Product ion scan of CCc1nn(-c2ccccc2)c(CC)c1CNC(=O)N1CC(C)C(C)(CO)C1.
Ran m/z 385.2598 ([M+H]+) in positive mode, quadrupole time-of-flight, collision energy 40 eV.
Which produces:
ABUNDANT [30-100%] | 201.139 [C13H17N2+] 213.139 [C14H17N2+] 256.145 [C15H18N3O+]
LESS ABUNDANT [5-30%] | 156.103 [C8H14NO2+]
LOW ABUNDANCE [0-5%] | 185.108 [C12H13N2+]
